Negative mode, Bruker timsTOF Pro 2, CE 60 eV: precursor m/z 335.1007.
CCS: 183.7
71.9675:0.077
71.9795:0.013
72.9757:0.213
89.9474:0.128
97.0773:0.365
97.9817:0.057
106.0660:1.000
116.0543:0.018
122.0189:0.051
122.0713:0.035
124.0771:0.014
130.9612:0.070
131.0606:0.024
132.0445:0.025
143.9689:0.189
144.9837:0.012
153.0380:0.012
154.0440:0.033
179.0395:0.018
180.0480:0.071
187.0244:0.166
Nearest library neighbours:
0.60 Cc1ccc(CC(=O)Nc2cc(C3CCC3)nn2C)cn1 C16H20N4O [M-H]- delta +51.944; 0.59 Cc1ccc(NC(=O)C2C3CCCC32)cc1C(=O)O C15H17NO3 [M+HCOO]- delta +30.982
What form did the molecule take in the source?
[M-H]-
Neutral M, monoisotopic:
336.1079
Neutral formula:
C15H20N4OS2
Can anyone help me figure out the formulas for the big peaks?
180.0480 C9H10NOS-, 154.0440 C6H8N3S-, 143.9689 C3H2N3S2-, 106.0660 C7H8N-, 97.9817 C2N3S-, 72.9757 C2HOS-, 71.9675 C2OS-
SMILES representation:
Cc1ccccc1NC(=O)CSc1nnc(NCC(C)C)s1
